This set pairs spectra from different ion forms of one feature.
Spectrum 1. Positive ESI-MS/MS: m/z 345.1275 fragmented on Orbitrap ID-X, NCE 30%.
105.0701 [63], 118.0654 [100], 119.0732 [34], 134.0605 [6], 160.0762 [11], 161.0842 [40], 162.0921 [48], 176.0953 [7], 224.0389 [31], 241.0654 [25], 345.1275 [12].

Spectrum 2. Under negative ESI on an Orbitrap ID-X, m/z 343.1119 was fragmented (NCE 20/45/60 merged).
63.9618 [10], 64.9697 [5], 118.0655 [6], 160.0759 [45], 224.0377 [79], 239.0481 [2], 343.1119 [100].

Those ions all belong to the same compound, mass 344.1202 from 345.1275 as [M+H]+; 344.1192 from 343.1119 as [M-H]-.
{"formula": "C18H20N2O3S", "fragments": "from the [M+H]+ precursor, 162.0921 C10H12NO+; 161.0842 C10H11NO+; 119.0732 C8H9N+; 118.0654 C8H8N+; 105.0701 C8H9+", "smiles": "CC(=O)N1CCc2cc(S(=O)(=O)NC(C)c3ccccc3)ccc21", "name": "1-acetyl-N-(1-phenylethyl)-5-indolinesulfonamide"}
